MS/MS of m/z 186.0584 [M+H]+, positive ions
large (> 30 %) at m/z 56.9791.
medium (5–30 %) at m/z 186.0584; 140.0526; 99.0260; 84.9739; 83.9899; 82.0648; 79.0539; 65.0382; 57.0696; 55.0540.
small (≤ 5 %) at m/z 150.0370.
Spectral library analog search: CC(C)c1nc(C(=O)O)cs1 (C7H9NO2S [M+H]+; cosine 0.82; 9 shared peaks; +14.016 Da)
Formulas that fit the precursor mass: C8H11NO2S (+0.4 ppm), C6H5F2N5 (-1.0 ppm)
Anyone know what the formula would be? C8H11NO2S
Assign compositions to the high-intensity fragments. 83.9899 C3H2NS+, 57.0696 C4H9+, 55.0540 C4H7+
Please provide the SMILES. CC(C)Cc1nc(C(=O)O)cs1
Which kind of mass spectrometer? Orbitrap ID-X
Collision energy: 60% (normalized)
